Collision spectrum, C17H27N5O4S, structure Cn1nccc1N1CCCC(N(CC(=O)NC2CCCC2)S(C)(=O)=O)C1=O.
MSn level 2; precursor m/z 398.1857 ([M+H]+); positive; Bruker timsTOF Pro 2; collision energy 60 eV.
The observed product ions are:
strong (>30%): 165.1144 [C8H13N4+] 150.1034 [C8H12N3+] 193.1095 [C9H13N4O+] 177.1143 [C9H13N4+]
medium (5-30%): 205.1092 [C10H13N4O+] 110.0725 [C5H8N3+] 207.1250 [C10H15N4O+] 82.0656 [C5H8N+]
CCS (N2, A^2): 194.9
